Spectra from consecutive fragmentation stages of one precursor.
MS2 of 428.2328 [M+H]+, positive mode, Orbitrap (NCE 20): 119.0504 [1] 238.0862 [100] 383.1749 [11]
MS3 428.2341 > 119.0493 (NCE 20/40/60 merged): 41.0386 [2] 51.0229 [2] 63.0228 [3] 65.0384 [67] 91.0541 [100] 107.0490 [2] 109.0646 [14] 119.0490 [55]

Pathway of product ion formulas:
C27H30N3O2+ -(C19H23N3O)-> C8H7O+
Q: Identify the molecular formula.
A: C27H29N3O2
Q: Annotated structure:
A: Cc1ccccc1C(=O)Nc1ccc(C(=O)N2CCCC(N(C)C)c3ccccc32)cc1
Q: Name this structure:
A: Mozavaptan
